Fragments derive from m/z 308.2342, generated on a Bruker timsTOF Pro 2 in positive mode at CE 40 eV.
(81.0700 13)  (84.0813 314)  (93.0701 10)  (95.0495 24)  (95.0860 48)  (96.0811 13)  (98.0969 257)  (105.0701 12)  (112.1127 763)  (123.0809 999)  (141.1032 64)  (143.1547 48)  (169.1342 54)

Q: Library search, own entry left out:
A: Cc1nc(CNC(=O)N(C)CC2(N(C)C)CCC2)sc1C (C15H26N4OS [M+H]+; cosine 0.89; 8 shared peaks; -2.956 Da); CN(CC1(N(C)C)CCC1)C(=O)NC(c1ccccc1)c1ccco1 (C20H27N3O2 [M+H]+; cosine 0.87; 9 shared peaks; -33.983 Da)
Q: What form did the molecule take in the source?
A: [M+H]+
Q: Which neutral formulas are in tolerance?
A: C14H30FN3O3 (-0.6 ppm), C16H34ClNO2 (-2.9 ppm), C17H29N3O2 (+3.1 ppm), C10H26FN9O (+8.1 ppm); 9 CHNOPSFCl formulas within 10 ppm
Q: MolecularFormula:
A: C17H29N3O2
Q: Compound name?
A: 3-{[1-(dimethylamino)cyclobutyl]methyl}-1-[1-(2,5-dimethylfuran-3-yl)ethyl]-3-methylurea
Q: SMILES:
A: C1CCC1(CN(C)C(=O)NC(C)c1cc(C)oc1C)N(C)C
